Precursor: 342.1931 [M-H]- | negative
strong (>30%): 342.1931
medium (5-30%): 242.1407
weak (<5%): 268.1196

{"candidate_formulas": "C18H25N5O2 (-1.3 ppm), C9H27FN9O2P (-1.6 ppm), C10H27ClFN9O (-2.1 ppm), C12H31Cl2N7 (-4.1 ppm), C15H26FN5O3 (-4.6 ppm); 15 CHNOPSFCl formulas within 5 ppm", "formula": "C18H25N5O2", "rdbe": "9", "smiles": "CC(C)(C)OC(=O)N1CCCN(c2cc(-c3ccncc3)[nH]n2)CC1", "instrument": "Orbitrap ID-X", "collision_energy": "NCE 20%"}
